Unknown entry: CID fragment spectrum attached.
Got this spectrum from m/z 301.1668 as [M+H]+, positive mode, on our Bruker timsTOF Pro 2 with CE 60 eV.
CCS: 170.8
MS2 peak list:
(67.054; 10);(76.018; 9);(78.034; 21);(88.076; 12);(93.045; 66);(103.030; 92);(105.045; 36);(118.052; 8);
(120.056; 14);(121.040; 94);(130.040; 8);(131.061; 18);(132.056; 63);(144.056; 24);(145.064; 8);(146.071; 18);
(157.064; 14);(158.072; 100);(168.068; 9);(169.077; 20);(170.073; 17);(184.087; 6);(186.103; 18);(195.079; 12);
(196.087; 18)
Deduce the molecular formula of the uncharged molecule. C16H20N4O2
Top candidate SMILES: N#Cc1cccnc1N1CCCC(C(=O)N2CCOCC2)C1
